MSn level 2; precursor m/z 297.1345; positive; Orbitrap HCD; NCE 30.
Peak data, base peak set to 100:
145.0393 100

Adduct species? [M+H]+
Formula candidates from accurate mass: C8H17F5N4O2 (+0.2 ppm), C16H16N4O2 (-0.3 ppm), C9H16N10S (-2.7 ppm), C9H13FN10O (+4.9 ppm); 17 CHNOPSFCl formulas within 5 ppm
Molecular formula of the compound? C16H16N4O2
Assign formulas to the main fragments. 145.0393 C8H5N2O+
Resolved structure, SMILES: Cc1cc(C2CCCN2C(=O)c2ccc3[nH]ncc3c2)no1
